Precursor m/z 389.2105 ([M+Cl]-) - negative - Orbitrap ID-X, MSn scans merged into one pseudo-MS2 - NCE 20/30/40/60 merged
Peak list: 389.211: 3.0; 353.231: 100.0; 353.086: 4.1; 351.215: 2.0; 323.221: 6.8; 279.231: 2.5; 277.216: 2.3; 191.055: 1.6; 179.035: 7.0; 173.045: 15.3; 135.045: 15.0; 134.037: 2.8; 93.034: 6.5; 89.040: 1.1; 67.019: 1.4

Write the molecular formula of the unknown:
C20H34O5
Precursor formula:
C20H34ClO5-
Determine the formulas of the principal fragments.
323.221 C19H31O4-; 135.045 C8H7O2-; 93.034 C6H5O-
Is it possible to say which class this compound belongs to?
Prenol lipids / Diterpenoids
What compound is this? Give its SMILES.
OCC12CCC(C)C(C)(CCC(CO)CCO)C1CCC=C2C(=O)O
